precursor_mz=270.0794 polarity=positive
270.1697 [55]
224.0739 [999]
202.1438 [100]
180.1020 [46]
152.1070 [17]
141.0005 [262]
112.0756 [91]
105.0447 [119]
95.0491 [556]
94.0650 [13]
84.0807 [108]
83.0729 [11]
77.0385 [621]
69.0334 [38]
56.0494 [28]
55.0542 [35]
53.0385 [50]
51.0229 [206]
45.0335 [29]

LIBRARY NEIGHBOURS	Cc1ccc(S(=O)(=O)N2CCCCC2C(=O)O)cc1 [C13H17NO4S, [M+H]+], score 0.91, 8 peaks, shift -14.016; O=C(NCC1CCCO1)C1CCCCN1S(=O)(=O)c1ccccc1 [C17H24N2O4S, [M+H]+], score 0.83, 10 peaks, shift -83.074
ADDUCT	[M+H]+
CANDIDATE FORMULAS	C12H15NO4S (-0.2 ppm), C10H9F2N5O2 (-1.1 ppm), C7H16ClN5O2S (+3.0 ppm), C9H13F2NO6 (+3.8 ppm), C13H16FNS2 (+4.8 ppm); 11 CHNOPSFCl formulas within 5 ppm
FORMULA	C12H15NO4S
NEUTRAL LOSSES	CH2O2 (formic acid (or H2O + CO)) to 224.0739
SMILES	O=C(O)C1CCCCN1S(=O)(=O)c1ccccc1
INSTRUMENT	Orbitrap ID-X, MSn scans merged into one pseudo-MS2
COLLISION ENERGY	merged NCE 20/30/40/60
